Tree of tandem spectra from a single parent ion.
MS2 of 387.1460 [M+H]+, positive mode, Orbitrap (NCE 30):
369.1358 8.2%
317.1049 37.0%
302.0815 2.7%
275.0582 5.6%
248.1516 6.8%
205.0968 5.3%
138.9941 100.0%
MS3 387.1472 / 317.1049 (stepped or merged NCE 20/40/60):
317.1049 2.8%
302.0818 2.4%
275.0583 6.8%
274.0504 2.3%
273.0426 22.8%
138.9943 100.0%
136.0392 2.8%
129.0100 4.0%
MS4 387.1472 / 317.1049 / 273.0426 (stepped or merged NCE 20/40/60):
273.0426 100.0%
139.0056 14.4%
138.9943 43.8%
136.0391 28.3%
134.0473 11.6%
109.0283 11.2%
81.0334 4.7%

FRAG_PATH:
C21H24ClN2O3+, minus C4H6O gives C17H18ClN2O2+, minus C3H8 gives C14H10ClN2O2+
Formula: C21H23ClN2O3
Smiles: C1Oc2ccc(NC(=O)c3ccc(Cl)cc3)cc2N(CCC)C(=O)C1(C)C
